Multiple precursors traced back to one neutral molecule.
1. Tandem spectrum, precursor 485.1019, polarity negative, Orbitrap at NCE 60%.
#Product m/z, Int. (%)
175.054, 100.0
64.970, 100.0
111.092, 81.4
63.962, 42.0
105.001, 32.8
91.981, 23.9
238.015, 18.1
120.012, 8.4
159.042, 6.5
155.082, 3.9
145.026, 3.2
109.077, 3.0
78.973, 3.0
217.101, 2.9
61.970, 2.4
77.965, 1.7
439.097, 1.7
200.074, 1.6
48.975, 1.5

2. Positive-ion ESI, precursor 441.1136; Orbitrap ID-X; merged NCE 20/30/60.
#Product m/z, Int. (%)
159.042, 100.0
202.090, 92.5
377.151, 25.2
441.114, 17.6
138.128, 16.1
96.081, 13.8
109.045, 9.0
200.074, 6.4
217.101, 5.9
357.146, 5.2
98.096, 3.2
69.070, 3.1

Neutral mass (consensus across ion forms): 440.1037 from 485.1019 as [M+HCOO]-, 440.1063 from 441.1136 as [M+H]+
formula	C17H23F3N2O4S2
fragments	from the [M+HCOO]- precursor, 111.092 C6H11N2-, 105.001 C3H5O2S-, 91.981 CH2NO2S-, 64.970 HO2S-, 63.962 O2S-
smiles	C1CC1S(=O)(=O)N1CCC(CNS(=O)(=O)Cc2ccc(C(F)(F)F)cc2)CC1
